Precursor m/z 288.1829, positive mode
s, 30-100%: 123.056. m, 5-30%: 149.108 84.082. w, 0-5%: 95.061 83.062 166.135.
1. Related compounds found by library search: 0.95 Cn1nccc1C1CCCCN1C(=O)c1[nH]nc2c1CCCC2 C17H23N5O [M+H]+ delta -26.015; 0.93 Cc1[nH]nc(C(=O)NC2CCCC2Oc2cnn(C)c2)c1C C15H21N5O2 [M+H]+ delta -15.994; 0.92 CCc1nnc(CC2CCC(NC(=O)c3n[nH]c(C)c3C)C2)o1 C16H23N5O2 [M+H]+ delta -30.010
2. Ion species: [M+H]+
3. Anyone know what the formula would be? C15H21N5O
4. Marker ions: 84.082 = tetrahydropyridinium (piperidine type)
5. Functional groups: amide, piperidine, pyrazole
6. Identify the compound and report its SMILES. Cc1[nH]nc(C(=O)N2CCCCC2c2ccnn2C)c1C
7. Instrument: Bruker timsTOF Pro 2
8. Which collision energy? 40 eV
